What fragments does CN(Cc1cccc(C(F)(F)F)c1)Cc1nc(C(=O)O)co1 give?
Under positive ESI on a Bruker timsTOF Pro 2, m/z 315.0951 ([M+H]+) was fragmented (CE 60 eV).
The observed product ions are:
109.046(33.5%) 119.030(6.4%) 139.036(5.6%) 159.042(100.0%) [C8H6F3+]
CCS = 168.0
